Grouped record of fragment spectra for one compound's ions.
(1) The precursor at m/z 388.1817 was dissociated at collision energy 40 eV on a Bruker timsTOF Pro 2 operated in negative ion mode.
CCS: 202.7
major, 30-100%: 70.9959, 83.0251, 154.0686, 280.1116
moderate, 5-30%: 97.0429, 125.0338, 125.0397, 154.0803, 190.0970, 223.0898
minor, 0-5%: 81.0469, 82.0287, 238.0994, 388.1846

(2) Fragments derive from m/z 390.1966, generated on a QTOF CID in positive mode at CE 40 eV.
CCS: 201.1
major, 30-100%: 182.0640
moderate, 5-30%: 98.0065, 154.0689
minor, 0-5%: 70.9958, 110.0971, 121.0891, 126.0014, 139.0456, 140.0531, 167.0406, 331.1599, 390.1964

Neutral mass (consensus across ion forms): 389.1890 from 388.1817 as [M-H]-, 389.1893 from 390.1966 as [M+H]+
{"formula": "C19H27N5O2S", "fragments": "from the [M-H]- precursor, 280.1116 C13H18N3O2S-; 223.0898 C11H15N2OS-; 190.0970 C10H12N3O-; 154.0686 C8H12NS-; 125.0338 C5H5N2O2-", "smiles": "CC(=O)NC1CN(C(=O)c2sc(C(C)(C)C)nc2C)CC1c1ccnn1C"}
